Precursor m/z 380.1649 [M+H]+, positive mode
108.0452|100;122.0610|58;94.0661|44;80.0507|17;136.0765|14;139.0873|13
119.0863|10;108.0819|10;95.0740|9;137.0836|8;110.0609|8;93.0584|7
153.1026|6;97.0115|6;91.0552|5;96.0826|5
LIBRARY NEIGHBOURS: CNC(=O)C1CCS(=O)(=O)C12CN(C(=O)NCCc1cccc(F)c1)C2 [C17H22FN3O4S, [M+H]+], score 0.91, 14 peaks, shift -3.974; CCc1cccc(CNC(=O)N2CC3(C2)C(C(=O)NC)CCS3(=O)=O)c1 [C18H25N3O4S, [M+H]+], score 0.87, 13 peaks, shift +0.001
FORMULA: C18H25N3O4S
FRAGMENTS: 139.0873 C7H11N2O+; 136.0765 C8H10NO+; 122.0610 C7H8NO+; 119.0863 C9H11+; 108.0819 C7H10N+; 108.0452 C6H6NO+; 94.0661 C6H8N+; 80.0507 C5H6N+
SMILES: CNC(=O)C1CCS(=O)(=O)C12CN(C(=O)NCCc1cccc(C)c1)C2
INSTRUMENT: Bruker timsTOF Pro 2
COLLISION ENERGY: 60 eV
CCS: 187.6
